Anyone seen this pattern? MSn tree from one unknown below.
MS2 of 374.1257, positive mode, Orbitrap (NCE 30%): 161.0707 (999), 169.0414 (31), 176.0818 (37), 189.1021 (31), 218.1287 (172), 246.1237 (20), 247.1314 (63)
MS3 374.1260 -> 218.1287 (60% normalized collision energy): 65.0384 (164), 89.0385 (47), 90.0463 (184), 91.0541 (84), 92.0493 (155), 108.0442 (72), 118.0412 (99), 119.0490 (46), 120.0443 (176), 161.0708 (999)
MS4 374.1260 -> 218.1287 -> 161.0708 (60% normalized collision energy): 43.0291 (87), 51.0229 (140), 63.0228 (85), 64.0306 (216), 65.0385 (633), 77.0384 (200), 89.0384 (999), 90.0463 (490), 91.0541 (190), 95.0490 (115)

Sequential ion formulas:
C19H21ClN3O3+ -(C7H5ClO2)-> C12H16N3O+ -(C3H7N)-> C9H9N2O+
Which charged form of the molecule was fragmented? [M+H]+. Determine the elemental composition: C19H20ClN3O3. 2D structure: Cn1nc(CNC(=O)C(C)(C)Oc2ccc(Cl)cc2)cc1-c1ccco1.
